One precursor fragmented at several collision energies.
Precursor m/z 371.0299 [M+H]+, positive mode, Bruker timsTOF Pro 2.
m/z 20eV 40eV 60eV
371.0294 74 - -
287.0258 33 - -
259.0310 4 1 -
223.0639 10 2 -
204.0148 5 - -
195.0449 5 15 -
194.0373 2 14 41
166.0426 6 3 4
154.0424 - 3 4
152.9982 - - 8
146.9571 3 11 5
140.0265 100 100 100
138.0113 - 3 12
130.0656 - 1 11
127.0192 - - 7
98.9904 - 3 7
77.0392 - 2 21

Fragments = 287.0258 C11H12ClN2O3S+, 223.0639 C11H12ClN2O+, 194.0373 C10H9ClNO+, 146.9571 C4H3O2S2+, 140.0265 C7H7ClN+, 138.0113 C7H5ClN+, 130.0656 C9H8N+, 77.0392 C6H5+
Formula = C15H15ClN2O3S2
Smiles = CN(C1CCN(c2ccccc2Cl)C1=O)S(=O)(=O)c1cccs1
